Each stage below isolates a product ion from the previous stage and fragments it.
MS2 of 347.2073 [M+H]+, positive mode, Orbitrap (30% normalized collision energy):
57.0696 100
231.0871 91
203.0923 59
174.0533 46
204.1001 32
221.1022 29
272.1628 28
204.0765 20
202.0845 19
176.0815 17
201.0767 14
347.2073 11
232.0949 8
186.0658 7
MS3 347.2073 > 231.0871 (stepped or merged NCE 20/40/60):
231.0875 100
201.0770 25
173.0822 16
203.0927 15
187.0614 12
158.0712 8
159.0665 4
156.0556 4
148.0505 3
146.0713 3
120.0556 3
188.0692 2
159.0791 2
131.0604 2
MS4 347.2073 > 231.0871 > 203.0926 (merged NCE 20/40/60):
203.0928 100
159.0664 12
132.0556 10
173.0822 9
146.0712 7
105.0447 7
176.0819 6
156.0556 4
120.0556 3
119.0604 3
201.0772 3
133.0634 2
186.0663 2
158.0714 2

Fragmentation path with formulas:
C18H27N4O3+ -(C7H16O)-> C11H11N4O2+ -(CO)-> C10H11N4O+
Formula	C18H26N4O3
Smiles	CCCCC(CC)C(=O)Nc1ccc(N2CCOCC2)c2nonc12
